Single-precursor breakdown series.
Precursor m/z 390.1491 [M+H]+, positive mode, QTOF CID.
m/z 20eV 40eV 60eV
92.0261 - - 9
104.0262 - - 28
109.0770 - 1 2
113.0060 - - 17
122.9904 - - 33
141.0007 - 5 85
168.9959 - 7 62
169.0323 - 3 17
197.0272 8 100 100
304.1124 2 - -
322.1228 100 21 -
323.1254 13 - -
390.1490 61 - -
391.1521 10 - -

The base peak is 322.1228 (C15H20N3O3S+) when the collision energy is low and 197.0272 (C9H9O3S+) when it is high.
Suggest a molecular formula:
C19H23N3O4S
Can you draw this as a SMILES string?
CCS(=O)(=O)c1cccc(C(=O)N2CCCC(c3noc(C4CC4)n3)C2)c1
